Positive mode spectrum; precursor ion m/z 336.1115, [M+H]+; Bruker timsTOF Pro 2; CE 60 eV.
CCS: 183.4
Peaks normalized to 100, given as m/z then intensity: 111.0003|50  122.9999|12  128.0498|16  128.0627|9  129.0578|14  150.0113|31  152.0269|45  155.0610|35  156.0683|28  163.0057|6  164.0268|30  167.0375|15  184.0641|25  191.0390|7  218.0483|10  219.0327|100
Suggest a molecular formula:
C16H18ClN3O3
Suggested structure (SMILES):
Cc1c(C(=O)NC2(CO)CCOC2)cnn1-c1cccc(Cl)c1
